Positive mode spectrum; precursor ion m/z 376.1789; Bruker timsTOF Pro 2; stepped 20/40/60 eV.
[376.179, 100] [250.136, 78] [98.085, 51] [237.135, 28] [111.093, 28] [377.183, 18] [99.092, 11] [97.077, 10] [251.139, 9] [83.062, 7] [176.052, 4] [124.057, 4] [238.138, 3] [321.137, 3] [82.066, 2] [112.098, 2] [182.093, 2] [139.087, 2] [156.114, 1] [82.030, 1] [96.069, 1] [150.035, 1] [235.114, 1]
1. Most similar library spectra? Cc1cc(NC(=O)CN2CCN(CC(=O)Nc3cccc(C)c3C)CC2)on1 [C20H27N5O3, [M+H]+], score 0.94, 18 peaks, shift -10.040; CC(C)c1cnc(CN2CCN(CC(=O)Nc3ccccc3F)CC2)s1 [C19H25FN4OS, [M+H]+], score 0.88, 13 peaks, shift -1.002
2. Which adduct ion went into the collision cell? [M+H]+
3. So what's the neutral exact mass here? 375.1707
4. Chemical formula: C18H22FN5O3
5. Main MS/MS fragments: 250.136 C13H17FN3O+, 176.052 C10H7FNO+, 124.057 C7H7FN+, 111.093 C6H11N2+, 98.085 C5H10N2+, 97.077 C5H9N2+, 83.062 C4H7N2+
6. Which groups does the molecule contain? amide, tertiary amine, benzene ring, piperazine, aryl fluoride
7. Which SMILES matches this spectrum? Cc1cc(NC(=O)CN2CCN(CC(=O)Nc3ccc(F)cc3)CC2)on1
